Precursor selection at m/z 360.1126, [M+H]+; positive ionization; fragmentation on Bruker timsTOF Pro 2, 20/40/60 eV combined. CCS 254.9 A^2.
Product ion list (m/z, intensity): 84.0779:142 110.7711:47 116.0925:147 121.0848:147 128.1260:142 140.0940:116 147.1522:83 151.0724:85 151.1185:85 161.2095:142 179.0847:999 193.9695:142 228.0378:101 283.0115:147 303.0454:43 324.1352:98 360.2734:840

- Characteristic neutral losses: ClH (hydrogen chloride) to 324.1352
- Formula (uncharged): C15H22ClN3O3S
- Can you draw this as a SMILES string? NS(=O)(=O)CC1CCN(C(=O)NCCc2cccc(Cl)c2)CC1
